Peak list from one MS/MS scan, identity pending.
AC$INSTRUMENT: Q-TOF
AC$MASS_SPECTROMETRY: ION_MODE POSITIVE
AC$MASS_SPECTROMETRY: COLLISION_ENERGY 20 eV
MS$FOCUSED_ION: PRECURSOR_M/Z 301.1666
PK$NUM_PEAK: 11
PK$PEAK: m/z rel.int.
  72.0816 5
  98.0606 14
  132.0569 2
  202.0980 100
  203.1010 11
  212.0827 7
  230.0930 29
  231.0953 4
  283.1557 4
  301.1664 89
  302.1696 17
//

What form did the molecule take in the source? [M+H]+. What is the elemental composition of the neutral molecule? C16H20N4O2. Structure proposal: O=C(N1CCCC1)C1(O)CCCN(c2cc(C#N)ccn2)C1.
